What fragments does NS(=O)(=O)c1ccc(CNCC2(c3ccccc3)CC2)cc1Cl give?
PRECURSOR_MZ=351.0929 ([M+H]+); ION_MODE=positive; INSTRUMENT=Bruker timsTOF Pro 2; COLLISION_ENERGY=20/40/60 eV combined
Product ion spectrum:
+ [up to 5%]: m/z 128.0629 [C10H8+],351.0929 [C17H20ClN2O2S+]
++ [5 to 30%]: m/z 77.0394 [C6H5+],115.0548 [C9H7+],116.0625 [C9H8+],129.0704 [C10H9+]
+++ [over 30%]: m/z 91.0549 [C7H7+],103.0547 [C8H7+],131.0862 [C10H11+]
CCS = 183.1
